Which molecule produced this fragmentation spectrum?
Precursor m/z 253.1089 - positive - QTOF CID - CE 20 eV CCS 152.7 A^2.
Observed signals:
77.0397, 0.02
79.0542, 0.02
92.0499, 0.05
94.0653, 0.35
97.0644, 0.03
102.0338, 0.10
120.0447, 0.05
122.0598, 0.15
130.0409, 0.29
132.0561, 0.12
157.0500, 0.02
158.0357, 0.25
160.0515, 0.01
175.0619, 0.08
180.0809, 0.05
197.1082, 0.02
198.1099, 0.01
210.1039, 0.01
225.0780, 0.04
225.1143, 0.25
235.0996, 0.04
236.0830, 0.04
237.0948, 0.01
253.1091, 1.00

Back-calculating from [M+H-H2O]+, 253.1089 + 17.0033 yields a neutral mass of 270.1122 Da.
Got 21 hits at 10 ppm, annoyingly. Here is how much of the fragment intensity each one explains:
C6H16ClFN8O +0.8 ppm, 69%
C14H14N4O2 +1.9 ppm, 97%
C11H15FN4O3 -2.3 ppm, 85%
C9H14F4N4O +6.7 ppm, 36%
The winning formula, C14H14N4O2, shows a +1.9 ppm deviation and RDBE 10.
MS2 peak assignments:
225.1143 C13H13N4+, loss of carbon monoxide (CO)
175.0619 C8H7N4O+, loss of C6H6
158.0357 C8H4N3O+, loss of C6H9N
132.0561 C7H6N3+, loss of C7H7NO
130.0409 C7H4N3+, loss of C7H9NO
122.0598 C7H8NO+, loss of C7H5N3
120.0447 C7H6NO+, loss of C7H7N3
102.0338 C7H4N+, loss of C7H9N3O
94.0653 C6H8N+, loss of C8H5N3O
Structural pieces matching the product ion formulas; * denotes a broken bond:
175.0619 *N(*)C(=O)c1nnc2ccccc2n1
158.0357 *C(=O)c1nnc2ccccc2n1
132.0561 *c1nnc2ccccc2n1
130.0409 *c1nnc2ccccc2n1
Best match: O=C(c1nnc2ccccc2n1)N1CC(O)C2(CC2)C1 [C14H14N4O2]
